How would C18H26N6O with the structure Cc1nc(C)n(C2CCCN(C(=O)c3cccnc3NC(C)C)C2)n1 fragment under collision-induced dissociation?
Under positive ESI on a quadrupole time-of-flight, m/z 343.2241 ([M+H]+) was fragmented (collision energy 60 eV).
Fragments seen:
high (> 30 %): 145.077 [C9H9N2+]. mid (5–30 %): 121.040 [C6H5N2O+], 93.045 [C5H5N2+], 123.056 [C6H7N2O+], 104.050 [C7H6N+]. low (≤ 5 %): 163.088 [C9H11N2O+], 144.069 [C9H8N2+], 103.030 [C6H3N2+], 118.066 [C8H8N+], 78.034 [C5H4N+], 84.081 [C5H10N+].
Collision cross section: 183.4
